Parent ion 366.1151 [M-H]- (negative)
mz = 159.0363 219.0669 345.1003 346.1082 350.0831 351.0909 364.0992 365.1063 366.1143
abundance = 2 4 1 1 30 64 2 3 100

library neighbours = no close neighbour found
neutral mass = 367.1233
formula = C22H14FN5
neutral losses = CH3 (a methyl radical) to 351.0909
smiles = Cc1[nH]c2ccc(F)cc2c1-c1nc2c3cccnc3c3ncccc3c2[nH]1
instrument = Orbitrap ID-X, MSn scans merged into one pseudo-MS2
collision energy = stepped or merged NCE 20/40/60
